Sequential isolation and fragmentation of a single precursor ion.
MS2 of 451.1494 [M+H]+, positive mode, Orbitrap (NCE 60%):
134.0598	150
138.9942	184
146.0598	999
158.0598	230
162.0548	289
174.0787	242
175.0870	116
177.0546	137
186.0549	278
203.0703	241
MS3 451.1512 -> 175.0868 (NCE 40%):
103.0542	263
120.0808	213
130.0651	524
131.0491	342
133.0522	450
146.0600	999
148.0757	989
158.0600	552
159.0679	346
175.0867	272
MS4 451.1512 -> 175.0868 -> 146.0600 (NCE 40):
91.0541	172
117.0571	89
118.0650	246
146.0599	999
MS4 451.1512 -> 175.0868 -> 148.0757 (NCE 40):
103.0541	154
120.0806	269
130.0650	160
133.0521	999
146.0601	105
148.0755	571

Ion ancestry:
C24H23N2O7+ -(C14H12O6)-> C10H11N2O+ -(CH3N)-> C9H8NO+
C24H23N2O7+ -(C14H12O6)-> C10H11N2O+ -(CHN)-> C9H10NO+
Elemental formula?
C24H22N2O7
Based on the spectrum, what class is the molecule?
Organoheterocyclic compounds > Indoles and derivatives > Tryptamines and derivatives
Putative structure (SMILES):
[nH]1cc(CC(NC(=O)C(C)Oc2ccc3c(C)cc(=O)oc3c2)C(=O)O)c2cc(O)ccc12
